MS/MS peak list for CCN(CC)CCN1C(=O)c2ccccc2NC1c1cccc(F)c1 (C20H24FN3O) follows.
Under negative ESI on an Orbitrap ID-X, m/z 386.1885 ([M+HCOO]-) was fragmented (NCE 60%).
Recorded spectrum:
Major (> 30 %): m/z 44.9979 145.0408 [C8H5N2O-]
Moderate (5–30 %): m/z 61.9881 95.0302 [C6H4F-]
Minor (≤ 5 %): m/z 85.0294 196.0769 225.0598 [C14H8FNO-] 274.0877
